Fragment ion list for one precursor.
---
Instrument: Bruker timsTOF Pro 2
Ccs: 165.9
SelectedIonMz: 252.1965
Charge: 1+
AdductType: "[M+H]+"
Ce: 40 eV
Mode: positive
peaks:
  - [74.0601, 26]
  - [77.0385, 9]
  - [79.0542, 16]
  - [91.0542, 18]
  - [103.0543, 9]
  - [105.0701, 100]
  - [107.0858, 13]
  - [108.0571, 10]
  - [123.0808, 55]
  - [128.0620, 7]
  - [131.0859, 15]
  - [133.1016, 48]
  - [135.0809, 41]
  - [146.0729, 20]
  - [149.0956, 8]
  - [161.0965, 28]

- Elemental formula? C15H25NO2
- Best-matching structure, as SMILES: Cc1cc(C)cc(OCC(O)CNC(C)(C)C)c1
